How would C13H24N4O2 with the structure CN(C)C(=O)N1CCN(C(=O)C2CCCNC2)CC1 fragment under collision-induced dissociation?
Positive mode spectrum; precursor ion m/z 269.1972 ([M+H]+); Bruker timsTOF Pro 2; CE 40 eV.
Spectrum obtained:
71.0612 Th / 2 [C3H7N2+]
72.0453 Th / 4 [C3H6NO+]
82.0655 Th / 2 [C5H8N+]
84.0807 Th / 97 [C5H10N+]
85.0764 Th / 8 [C4H9N2+]
86.0967 Th / 5 [C5H12N+]
98.0990 Th / 2 [C6H12N+]
110.0611 Th / 2 [C6H8NO+]
111.0660 Th / 3
112.0761 Th / 12 [C6H10NO+]
113.0715 Th / 100 [C5H9N2O+]
126.0899 Th / 3
127.0873 Th / 4 [C6H11N2O+]
138.0914 Th / 3 [C8H12NO+]
153.1034 Th / 3 [C8H13N2O+]
158.1292 Th / 46 [C7H16N3O+]
170.1300 Th / 3 [C8H16N3O+]
224.1731 Th / 2
238.1567 Th / 4 [C12H20N3O2+]
240.1713 Th / 8 [C12H22N3O2+]
Ion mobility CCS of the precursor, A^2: 236.8
